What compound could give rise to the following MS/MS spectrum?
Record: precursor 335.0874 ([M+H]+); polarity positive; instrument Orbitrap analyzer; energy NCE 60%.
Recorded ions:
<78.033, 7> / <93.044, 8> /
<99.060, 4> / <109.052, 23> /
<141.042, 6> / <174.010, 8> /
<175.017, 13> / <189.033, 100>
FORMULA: C13H16F2N2O4S
SMILES: COc1ccc(S(=O)(=O)NC(=O)C2CCC(F)(F)CC2)cn1
